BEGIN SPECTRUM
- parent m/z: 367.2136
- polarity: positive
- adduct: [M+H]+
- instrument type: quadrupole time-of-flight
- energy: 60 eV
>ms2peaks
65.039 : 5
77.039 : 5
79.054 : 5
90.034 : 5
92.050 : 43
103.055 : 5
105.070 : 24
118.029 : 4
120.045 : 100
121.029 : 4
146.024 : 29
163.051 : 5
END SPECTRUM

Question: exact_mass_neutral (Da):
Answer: 366.2056
Question: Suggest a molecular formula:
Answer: C21H26N4O2
Question: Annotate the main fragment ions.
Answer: 163.051 C8H7N2O2+; 146.024 C8H4NO2+; 120.045 C7H6NO+; 105.070 C8H9+; 92.050 C6H6N+; 90.034 C6H4N+; 79.054 C6H7+; 65.039 C5H5+
Question: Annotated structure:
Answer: C1(CNC(=O)c2ccc(NC(N)=O)cc2)CCN(CCc2ccccc2)C1
Question: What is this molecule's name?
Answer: 4-(carbamoylamino)-N-{[1-(2-phenylethyl)pyrrolidin-3-yl]methyl}benzamide
